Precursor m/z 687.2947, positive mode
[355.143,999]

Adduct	[2M+Na]+
Formula	C21H20N2O2
Fragments	355.143 C21H20N2NaO2+
Instrument	Bruker timsTOF Pro 2
Collision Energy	20/40/60 eV combined
Ccs	268.8
